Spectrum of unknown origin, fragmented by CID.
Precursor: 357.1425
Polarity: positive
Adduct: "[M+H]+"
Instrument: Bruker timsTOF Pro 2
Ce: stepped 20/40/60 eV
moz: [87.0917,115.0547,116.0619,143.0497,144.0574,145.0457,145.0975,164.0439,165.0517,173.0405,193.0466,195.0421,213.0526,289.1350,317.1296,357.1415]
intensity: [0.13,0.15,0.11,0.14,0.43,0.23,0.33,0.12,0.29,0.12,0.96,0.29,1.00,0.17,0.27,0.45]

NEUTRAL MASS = 356.1348
PRECURSOR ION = C17H20F3N2O3+
FRAGMENTS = 213.0526 C11H8F3O+, 145.0975 C6H13N2O2+, 144.0574 C10H8O+
FORMULA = C17H19F3N2O3
RDBE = 8
GROUPS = amide; alcohol; benzene ring; piperazine; trifluoromethyl
SMILES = O=C(CO)N1CCN(C(=O)C2CC2c2ccccc2C(F)(F)F)CC1
